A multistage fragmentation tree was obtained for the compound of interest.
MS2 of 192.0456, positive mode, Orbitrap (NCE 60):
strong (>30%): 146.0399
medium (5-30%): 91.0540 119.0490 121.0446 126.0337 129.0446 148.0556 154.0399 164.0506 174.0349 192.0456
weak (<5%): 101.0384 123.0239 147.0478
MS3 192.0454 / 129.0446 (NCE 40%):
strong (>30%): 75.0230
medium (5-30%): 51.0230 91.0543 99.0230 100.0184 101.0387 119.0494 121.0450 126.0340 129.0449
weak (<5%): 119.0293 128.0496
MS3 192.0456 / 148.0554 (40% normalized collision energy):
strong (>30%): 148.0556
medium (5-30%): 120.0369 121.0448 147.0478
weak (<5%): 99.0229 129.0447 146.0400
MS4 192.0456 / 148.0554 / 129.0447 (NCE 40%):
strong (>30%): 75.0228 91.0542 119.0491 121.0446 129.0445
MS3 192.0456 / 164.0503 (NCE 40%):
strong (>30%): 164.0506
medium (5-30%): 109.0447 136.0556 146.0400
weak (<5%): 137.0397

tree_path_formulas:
C10H7FNO2+, minus CO2 gives C9H7FN+
C10H7FNO2+, minus CO gives C9H7FNO+
So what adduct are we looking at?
[M+H]+
MolecularFormula:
C10H6FNO2
Proposed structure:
O=C(O)c1ccc(F)c2ccncc12
